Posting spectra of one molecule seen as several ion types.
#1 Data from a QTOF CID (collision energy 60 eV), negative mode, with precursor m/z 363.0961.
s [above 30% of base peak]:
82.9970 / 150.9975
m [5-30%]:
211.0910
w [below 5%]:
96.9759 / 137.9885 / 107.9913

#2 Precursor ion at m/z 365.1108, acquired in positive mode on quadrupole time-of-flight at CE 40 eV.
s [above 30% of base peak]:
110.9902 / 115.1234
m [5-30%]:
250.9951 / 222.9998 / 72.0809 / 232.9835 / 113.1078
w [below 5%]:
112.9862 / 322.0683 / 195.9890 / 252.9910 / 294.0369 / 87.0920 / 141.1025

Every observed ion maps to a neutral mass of 364.1034 from 363.0961 as [M-H]-, 364.1035 from 365.1108 as [M+H]+.
Q: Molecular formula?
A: C16H20N4O2S2
Q: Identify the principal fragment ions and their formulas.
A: from the [M+H]+ precursor, 250.9951 C10H7N2O2S2+; 222.9998 C9H7N2OS2+; 115.1234 C6H15N2+; 110.9902 C5H3OS+; 72.0809 C4H10N+
Q: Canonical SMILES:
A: CCN1CCN(C(=O)Cc2csc(NC(=O)c3cccs3)n2)CC1
